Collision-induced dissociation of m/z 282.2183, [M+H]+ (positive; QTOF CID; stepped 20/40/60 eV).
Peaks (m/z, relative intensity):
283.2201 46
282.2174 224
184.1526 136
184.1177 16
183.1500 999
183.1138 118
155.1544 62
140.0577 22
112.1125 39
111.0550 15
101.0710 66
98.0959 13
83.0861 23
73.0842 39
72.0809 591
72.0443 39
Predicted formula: C15H27N3O2. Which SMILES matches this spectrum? CC(C)C(N)C(=O)N1CCN(CC2CCCC2)C(=O)C1.
